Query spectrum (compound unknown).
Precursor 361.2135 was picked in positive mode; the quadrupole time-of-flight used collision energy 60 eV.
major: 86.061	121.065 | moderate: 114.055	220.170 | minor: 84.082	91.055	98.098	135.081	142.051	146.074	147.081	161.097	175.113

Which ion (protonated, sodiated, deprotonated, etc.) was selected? [M+H]+
Mass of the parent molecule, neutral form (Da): 360.2049
Fragment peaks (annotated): 220.170 C14H22NO+; 147.081 C10H11O+; 121.065 C8H9O+; 114.055 C5H8NO2+; 86.061 C4H8NO+
To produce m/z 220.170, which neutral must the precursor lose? C6H7NO3
Which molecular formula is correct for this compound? C20H28N2O4
SMILES: C1CC(CCc2ccc(OC)cc2)CCN1C(=O)CN1CCOCC1=O
Name: 4-(2-{4-[2-(4-methoxyphenyl)ethyl]piperidin-1-yl}-2-oxoethyl)morpholin-3-one
